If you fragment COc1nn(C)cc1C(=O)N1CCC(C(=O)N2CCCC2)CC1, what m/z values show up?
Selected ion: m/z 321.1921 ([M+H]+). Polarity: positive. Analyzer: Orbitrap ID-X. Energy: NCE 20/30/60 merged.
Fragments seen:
139.0498 ... 100 (C6H7N2O2+)
321.1921 ... 33 (C16H25N4O3+)
209.1285 ... 32 (C11H17N2O2+)
71.0600 ... 12 (C3H7N2+)
98.0597 ... 4 (C5H8NO+)
166.1223 ... 4 (C10H16NO+)
181.1335 ... 2 (C10H17N2O+)
